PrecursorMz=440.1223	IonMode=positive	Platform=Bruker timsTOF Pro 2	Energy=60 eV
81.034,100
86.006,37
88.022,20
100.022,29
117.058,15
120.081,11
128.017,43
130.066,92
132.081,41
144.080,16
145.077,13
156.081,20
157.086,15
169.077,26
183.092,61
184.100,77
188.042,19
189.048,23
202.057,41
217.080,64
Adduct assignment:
[M+H]+
Which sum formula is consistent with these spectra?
C21H21N5O2S2
Which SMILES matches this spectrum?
CCc1ccccc1N(C(C)=O)c1nc(CSc2nncn2Cc2ccco2)cs1
